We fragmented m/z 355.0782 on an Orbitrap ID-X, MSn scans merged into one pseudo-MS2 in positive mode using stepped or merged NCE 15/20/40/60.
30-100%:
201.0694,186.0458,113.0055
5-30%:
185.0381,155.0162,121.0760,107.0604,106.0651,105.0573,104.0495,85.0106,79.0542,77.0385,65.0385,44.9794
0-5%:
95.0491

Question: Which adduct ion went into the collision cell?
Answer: [M+H]+
Question: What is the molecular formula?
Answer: C15H18N2O4S2
Question: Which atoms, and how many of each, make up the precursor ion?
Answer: C15H19N2O4S2+
Question: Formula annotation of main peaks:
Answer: 201.0694 C8H13N2O2S+, 186.0458 C7H10N2O2S+, 185.0381 C7H9N2O2S+, 113.0055 C5H5OS+, 85.0106 C4H5S+
Question: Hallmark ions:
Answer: 77.0385 = phenyl
Question: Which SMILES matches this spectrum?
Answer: CN(C)c1cccc(S(=O)(=O)NC(CC(=O)O)c2cccs2)c1
